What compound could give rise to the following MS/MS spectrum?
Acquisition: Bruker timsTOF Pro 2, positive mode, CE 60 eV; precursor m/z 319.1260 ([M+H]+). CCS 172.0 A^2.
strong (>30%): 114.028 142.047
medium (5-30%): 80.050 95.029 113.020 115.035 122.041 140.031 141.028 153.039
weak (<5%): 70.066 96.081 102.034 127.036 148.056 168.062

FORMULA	C17H16F2N2O2
SMILES	C#CCN(C(=O)C1CC(=O)N(c2ccc(F)c(F)c2)C1)C1CC1
